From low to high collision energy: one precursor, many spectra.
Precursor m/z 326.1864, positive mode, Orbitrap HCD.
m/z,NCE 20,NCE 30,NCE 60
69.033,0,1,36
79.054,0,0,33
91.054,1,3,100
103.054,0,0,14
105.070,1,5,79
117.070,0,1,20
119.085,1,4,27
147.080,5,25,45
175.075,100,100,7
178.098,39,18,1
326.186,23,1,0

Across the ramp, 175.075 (C11H11O2+) is the base peak at the low end and 91.054 (C7H7+) at the high end.
- Which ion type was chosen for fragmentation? [M+H]+
- Fragment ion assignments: 178.098 C9H12N3O+, 175.075 C11H11O2+, 147.080 C10H11O+, 119.085 C9H11+, 117.070 C9H9+, 105.070 C8H9+, 103.054 C8H7+, 91.054 C7H7+
- Molecular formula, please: C19H23N3O2
- Compound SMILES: C1CC1c1oc(C2CC2)cc1C(=O)N1CCCC(c2ccn[nH]2)C1
